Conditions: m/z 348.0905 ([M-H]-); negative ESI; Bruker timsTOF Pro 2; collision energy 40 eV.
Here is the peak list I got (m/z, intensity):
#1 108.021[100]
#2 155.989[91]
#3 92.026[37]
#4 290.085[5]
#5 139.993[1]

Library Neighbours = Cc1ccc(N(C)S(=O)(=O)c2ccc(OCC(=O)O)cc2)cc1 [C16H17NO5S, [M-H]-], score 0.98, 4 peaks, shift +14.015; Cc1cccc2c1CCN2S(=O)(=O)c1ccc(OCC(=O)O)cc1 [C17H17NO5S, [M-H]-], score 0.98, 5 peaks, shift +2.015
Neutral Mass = 349.0984
Formula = C17H19NO5S
Fragments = 290.085 C15H16NO3S-, 155.989 C6H4O3S-, 92.026 C6H4O-
Smiles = CCc1ccccc1N(C)S(=O)(=O)c1ccc(OCC(=O)O)cc1
